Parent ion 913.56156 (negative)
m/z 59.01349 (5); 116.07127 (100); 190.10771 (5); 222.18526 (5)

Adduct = [M+HCOO]-
Neutral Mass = 868.5660
Formula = C46H80N2O13
Fragments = 190.10771 C8H16NO4-; 116.07127 C5H10NO2-; 59.01349 C2H3O2-
Rdbe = 8
Class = Organooxygen compounds / Carbohydrates and carbohydrate conjugates
Groups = lactone, ketone, alcohol, methoxy, tertiary amine, piperidine
Smiles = CCC1OC(=O)CC(O)C(C)C(OC2OC(C)C(O)C(N(C)C)C2O)C(CCN2CC(C)CC(C)C2)CC(C)C(=O)C=CC(C)=CC1COC1OC(C)C(O)C(OC)C1OC
Name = Tilmicosin
Instrument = Orbitrap ID-X
Collision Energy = NCE 20%
